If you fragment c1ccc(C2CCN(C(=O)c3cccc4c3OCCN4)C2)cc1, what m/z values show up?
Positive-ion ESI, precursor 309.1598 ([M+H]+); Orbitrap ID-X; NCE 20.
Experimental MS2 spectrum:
large (> 30 %) at m/z 162.0550; 309.1600.
medium (5–30 %) at m/z 131.0856.
small (≤ 5 %) at m/z 174.0915.
